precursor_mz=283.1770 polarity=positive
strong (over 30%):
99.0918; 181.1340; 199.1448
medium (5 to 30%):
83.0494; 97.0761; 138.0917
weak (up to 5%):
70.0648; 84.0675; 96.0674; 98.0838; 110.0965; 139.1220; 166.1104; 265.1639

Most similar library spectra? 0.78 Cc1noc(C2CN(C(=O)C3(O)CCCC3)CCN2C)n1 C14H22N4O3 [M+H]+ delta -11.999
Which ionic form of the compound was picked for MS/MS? [M+H]+
Neutral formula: C13H22N4O3
Report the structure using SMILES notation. Cc1noc(C2CN(C(=O)CC(C)(C)O)CCN2C)n1
MS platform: Bruker timsTOF Pro 2
Energy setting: 20/40/60 eV combined
Collision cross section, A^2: 162.6
